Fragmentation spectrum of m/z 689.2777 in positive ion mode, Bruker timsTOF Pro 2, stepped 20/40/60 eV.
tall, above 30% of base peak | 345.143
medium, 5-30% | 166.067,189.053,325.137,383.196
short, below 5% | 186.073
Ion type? [2M+H]+
What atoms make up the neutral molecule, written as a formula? C16H19F3N2O3
Note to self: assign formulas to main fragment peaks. 186.073 C9H10F2NO+; 166.067 C9H9FNO+
Proposed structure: COc1ccc(CNC(=O)NC2CC3CCC2O3)c(C(F)(F)F)c1
